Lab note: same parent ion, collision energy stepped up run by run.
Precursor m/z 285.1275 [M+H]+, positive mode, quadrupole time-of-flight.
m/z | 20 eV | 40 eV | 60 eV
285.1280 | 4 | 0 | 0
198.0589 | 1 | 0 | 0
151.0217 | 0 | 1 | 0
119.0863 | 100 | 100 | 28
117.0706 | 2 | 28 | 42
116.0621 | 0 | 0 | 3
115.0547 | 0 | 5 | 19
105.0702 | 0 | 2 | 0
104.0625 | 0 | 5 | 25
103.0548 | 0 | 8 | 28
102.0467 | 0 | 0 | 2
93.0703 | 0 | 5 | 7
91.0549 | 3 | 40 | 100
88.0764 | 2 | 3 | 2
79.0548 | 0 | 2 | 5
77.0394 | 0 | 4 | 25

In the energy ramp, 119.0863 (C9H11+) starts as the base peak and 91.0549 (C7H7+) ends as it.
fragments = 119.0863 C9H11+, 117.0706 C9H9+, 115.0547 C9H7+, 104.0625 C8H8+, 103.0548 C8H7+, 91.0549 C7H7+, 77.0394 C6H5+
formula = C13H20N2O3S
smiles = Cc1ccccc1CCNS(=O)(=O)N1CCOCC1
